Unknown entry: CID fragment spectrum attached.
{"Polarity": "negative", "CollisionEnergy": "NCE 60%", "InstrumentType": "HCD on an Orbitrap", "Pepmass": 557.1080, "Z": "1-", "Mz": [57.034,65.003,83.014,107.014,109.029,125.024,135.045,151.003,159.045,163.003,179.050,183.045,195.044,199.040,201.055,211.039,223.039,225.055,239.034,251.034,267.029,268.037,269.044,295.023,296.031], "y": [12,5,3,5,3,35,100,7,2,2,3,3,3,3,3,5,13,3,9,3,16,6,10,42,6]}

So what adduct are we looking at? [M-H]-. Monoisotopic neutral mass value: 558.1162. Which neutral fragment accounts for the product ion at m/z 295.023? C14H14O5. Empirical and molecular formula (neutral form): C30H22O11. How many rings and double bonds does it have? 20. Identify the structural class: Phenylpropanoids and polyketides > Flavonoids > Biflavonoids and polyflavonoids. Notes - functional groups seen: ketone, phenol, benzene ring. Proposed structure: O=C1CC(c2ccc(O)cc2)Oc2c1c(O)cc(O)c2C1C(=O)c2c(O)cc(O)cc2OC1c1ccc(O)c(O)c1.
